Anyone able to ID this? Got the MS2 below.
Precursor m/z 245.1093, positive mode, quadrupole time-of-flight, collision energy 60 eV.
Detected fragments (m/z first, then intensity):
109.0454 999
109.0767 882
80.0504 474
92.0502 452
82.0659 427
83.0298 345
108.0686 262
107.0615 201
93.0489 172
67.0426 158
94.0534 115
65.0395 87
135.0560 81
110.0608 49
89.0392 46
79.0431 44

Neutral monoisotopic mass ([M+H]+): 245.1093 - 1.0073 = 244.1020 Da
Tolerance 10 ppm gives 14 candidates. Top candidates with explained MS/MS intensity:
C11H14F2N2O2 -1.3 ppm, 96%
C14H13FN2O +3.4 ppm, 96%
C7H10F2N8 +9.7 ppm, 96%
Spectrum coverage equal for C14H13FN2O and C7H10F2N8. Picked C14H13FN2O, +3.4 ppm, RDBE 9.
Peak-by-peak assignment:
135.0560 C7H7N2O+, loss of C7H7F
109.0454 C7H6F+, loss of C7H8N2O; fluorobenzyl
108.0686 C6H8N2+, loss of C8H6FO
Bond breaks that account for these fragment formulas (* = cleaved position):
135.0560 *C(=O)Nc1cnccc1C
109.0454 *Cc1ccc(F)cc1
108.0686 *Nc1cnccc1C
Compound: Cc1ccncc1NC(=O)Cc1ccc(F)cc1; Formula: C14H13FN2O
